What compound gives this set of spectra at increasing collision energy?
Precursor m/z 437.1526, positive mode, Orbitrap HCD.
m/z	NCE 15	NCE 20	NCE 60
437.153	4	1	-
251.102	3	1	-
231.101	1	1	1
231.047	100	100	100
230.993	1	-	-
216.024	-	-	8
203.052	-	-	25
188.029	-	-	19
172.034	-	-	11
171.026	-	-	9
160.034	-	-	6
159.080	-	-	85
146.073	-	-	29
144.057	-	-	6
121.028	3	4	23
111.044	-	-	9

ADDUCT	[M+H]+
FRAGMENTS	231.047 C13H11O2S+, 203.052 C12H11OS+, 188.029 C11H8OS+, 172.034 C11H8S+, 159.080 C11H11O+, 146.073 C10H10O+, 121.028 C7H5O2+
FORMULA	C24H24N2O4S
SMILES	COc1ccc(-c2cc(C(=O)N3CCN(C(=O)c4cccc(O)c4)CC3)sc2C)cc1
